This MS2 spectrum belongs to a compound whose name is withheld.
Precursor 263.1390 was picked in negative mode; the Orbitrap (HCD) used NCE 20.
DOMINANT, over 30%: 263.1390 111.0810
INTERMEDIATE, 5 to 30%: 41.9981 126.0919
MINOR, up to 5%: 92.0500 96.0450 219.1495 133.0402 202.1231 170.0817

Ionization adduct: [M-H]-. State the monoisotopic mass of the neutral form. 264.1474. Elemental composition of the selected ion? C14H19N2O3-. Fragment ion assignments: 126.0919 C7H12NO-; 111.0810 C7H11O-; 92.0500 C6H6N-; 41.9981 CNO-. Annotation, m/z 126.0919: C7H12NO-. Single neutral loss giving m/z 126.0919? C7H7NO2. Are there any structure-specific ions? 41.9981 = cyanate. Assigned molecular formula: C14H20N2O3. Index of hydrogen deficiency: 6. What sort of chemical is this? Benzenoids / Benzene and substituted derivatives. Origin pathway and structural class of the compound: Amino acids and Peptides; Small peptides; Dipeptides. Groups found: amide; benzene ring. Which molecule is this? Vorinostat. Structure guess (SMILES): O=C(CCCCCCC(=O)Nc1ccccc1)NO.
